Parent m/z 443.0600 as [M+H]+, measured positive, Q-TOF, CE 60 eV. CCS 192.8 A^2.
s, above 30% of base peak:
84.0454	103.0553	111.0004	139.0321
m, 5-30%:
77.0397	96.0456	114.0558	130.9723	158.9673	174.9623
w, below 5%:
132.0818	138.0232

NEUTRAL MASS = 442.0521
PRECURSOR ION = C19H21Cl2N2O4S+
FRAGMENTS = 114.0558 C5H8NO2+, 103.0553 C8H7+, 84.0454 C4H6NO+
DIAGNOSTIC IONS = 77.0397 = phenyl
FORMULA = C19H20Cl2N2O4S
RDBE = 10
GROUPS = amide; sulfonamide; benzene ring; morpholine; aryl chloride
SMILES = O=C(NCCc1ccccc1Cl)C1CN(S(=O)(=O)c2ccccc2Cl)CCO1
